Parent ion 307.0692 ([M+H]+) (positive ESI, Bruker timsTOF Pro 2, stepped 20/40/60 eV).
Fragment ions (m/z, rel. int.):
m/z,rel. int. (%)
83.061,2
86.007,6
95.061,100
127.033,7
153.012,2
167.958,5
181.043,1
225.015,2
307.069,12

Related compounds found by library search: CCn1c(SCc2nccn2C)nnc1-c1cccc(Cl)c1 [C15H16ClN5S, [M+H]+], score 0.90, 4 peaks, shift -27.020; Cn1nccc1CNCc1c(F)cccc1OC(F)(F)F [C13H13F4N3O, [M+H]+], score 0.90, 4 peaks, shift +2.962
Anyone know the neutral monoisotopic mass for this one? 306.0609
Give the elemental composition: C13H14N4OS2
Resolved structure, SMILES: Cn1cc(CSc2nc3ccsc3c(=O)n2CC)cn1
